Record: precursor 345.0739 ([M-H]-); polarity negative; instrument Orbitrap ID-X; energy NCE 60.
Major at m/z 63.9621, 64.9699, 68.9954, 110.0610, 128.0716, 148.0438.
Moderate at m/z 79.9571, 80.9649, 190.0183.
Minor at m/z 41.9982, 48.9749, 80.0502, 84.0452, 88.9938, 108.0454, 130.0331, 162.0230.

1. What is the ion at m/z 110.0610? C6H8NO-
2. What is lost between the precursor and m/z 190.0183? C5H8F3NO
3. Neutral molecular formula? C11H17F3N2O5S
4. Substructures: carboxylic acid, alcohol, sulfonamide, piperidine, pyrrolidine, trifluoromethyl
5. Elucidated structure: O=C(O)C1CCCN(S(=O)(=O)N2CCC(O)(C(F)(F)F)C2)C1
